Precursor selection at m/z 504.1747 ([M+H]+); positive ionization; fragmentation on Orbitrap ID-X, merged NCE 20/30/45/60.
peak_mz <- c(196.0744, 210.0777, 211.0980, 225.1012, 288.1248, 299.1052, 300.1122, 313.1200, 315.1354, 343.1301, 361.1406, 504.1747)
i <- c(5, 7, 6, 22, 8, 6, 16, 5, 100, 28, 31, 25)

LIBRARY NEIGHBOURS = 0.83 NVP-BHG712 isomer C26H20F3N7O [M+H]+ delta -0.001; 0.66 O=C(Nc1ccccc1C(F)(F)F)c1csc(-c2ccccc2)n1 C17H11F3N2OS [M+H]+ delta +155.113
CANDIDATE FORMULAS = C26H20F3N7O (-1.4 ppm), C18H21F4N9O4 (+4.3 ppm), C14H26F5N5O9 (+4.7 ppm); 181 CHNOPSFCl formulas within 5 ppm
FORMULA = C26H20F3N7O
SMILES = Cc1ccc(C(=O)Nc2cccc(C(F)(F)F)c2)cc1Nc1nc(-c2cccnc2)nc2c1cnn2C
NAME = NVP-BHG712
